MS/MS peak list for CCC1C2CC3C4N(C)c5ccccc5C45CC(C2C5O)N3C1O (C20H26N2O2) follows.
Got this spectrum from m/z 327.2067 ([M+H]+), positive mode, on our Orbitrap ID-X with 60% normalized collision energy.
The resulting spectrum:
# >30%
144.081 [C10H10N+] 158.096 [C11H12N+] 182.096 [C13H12N+]
# 5-30%
80.049 81.070 91.054 [C7H7+] 108.081 [C7H10N+] 110.096 146.096 [C10H12N+] 157.089 [C11H11N+] 167.073 [C12H9N+] 170.097 [C12H12N+] 181.089 184.112 [C13H14N+] 194.096 [C14H12N+] 195.104 [C14H13N+] 208.112 [C15H14N+] 210.128 [C15H16N+] 220.113 [C16H14N+] 239.154 [C16H19N2+]
